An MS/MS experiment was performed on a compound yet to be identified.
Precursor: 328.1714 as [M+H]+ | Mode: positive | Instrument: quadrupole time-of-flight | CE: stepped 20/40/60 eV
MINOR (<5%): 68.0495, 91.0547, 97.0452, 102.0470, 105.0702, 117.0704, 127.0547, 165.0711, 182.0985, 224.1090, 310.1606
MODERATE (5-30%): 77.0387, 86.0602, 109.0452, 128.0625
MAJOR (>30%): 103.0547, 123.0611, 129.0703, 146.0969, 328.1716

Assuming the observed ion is [M+H]+, M is 328.1714 - 1.0073 = 327.1641 Da.
Candidates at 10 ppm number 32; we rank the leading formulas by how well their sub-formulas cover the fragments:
C20H22FNO2 +2.0 ppm, 100%
C13H19F2N7O +6.8 ppm, 98%
C17H23F2NO3 -1.5 ppm, 97%
C17H26FNO2S -8.3 ppm, 97%
C13H22FN7S -0.1 ppm, 93%
Best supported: C20H22FNO2, mass error +2.0 ppm, RDBE 10.
Peak-by-peak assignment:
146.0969 C10H12N+, loss of C10H11FO2
129.0703 C10H9+, loss of C10H14FNO2
128.0625 C10H8+, loss of C10H15FNO2
123.0611 C8H8F+, loss of C12H15NO2
103.0547 C8H7+, loss of C12H16FNO2
Interpreted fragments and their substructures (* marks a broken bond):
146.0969 *C1CC(c2ccccc2)N(*)C1
123.0611 *C(C)c1ccc(F)cc1
We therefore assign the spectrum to CC(CC(=O)N1CC(O)CC1c1ccccc1)c1ccc(F)cc1, a compound of formula C20H22FNO2.
